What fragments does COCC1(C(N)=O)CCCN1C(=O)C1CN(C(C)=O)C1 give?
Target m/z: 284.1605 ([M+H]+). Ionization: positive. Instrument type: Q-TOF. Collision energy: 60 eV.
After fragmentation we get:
67.043 <2> 80.051 <9> 82.066 <71> 84.045 <2> 85.066 <9> 86.061 <7> 100.077 <2> 108.082 <3> 110.061 <3> 114.092 <100> 118.065 <2> 120.082 <11> 136.077 <3> 148.077 <3> 164.072 <3>
CCS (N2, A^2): 157.3
